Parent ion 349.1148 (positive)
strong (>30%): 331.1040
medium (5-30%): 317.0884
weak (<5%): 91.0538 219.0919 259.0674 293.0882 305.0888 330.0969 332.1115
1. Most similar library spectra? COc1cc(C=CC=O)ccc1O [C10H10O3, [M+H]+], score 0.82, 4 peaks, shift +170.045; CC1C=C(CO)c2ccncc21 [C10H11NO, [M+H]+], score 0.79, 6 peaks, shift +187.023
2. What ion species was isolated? [M+H]+
3. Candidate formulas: C21H14F2N2O (+0.3 ppm), C16H26ClO2PS (-1.3 ppm), C17H21N2O2PS (+4.0 ppm); 49 CHNOPSFCl formulas within 5 ppm
4. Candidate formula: C21H14F2N2O
5. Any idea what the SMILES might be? c12cc[n+]([O-])c(-c3ccccc3C)c1nccc2-c1ccc(F)cc1F
6. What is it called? p38 MAPK-IN-1
7. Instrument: Orbitrap ID-X
8. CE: 60% (normalized)
